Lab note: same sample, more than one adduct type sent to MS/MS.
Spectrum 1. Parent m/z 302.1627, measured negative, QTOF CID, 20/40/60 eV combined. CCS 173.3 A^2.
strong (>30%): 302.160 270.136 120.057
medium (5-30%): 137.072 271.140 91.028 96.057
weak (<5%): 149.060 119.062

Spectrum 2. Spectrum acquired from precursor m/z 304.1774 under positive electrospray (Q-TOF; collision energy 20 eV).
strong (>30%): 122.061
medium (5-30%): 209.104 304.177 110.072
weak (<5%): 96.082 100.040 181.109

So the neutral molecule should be 303.1700 from 302.1627 as [M-H]-; 303.1701 from 304.1774 as [M+H]+.
Question: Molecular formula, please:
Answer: C15H21N5O2
Question: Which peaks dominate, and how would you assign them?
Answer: from the [M-H]- precursor, 270.136 C14H16N5O-, 137.072 C7H9N2O-, 120.057 C6H6N3-, 119.062 C7H7N2-, 96.057 C4H6N3-
Question: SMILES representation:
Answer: COC1CC(c2nc(C)n[nH]2)N(C(=O)c2ccc(C)n2C)C1
Question: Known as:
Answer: 5-[(2S,4R)-1-(1,5-dimethyl-1H-pyrrole-2-carbonyl)-4-methoxypyrrolidin-2-yl]-3-methyl-1H-1,2,4-triazole
